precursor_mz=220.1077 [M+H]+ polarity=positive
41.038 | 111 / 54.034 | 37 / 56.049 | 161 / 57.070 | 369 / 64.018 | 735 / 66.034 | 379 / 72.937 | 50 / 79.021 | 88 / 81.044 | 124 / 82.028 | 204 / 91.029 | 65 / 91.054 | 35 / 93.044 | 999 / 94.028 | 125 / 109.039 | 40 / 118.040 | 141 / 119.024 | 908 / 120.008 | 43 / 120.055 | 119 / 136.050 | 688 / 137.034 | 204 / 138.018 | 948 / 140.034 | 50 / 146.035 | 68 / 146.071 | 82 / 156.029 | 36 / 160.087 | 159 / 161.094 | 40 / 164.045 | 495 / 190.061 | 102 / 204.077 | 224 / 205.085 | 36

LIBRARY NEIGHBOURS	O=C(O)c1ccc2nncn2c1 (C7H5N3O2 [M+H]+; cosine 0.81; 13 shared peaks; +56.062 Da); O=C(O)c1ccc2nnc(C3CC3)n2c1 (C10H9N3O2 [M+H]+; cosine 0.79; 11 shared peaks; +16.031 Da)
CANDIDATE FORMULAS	C11H13N3O2 (-1.6 ppm), C6H14ClN7 (+2.3 ppm), C6H13F4N3O (+4.3 ppm)
FORMULA	C11H13N3O2
FRAGMENTS	204.077 C10H10N3O2+, 164.045 C7H6N3O2+, 160.087 C9H10N3+, 136.050 C6H6N3O+, 120.055 C6H6N3+, 118.040 C6H4N3+, 57.070 C4H9+, 41.038 C3H5+
NEUTRAL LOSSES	C4H8 (butene) to 164.045
SMILES	CC(C)(C)c1nnc2ccc(C(=O)O)cn12
INSTRUMENT	Orbitrap ID-X
COLLISION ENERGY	NCE 60%
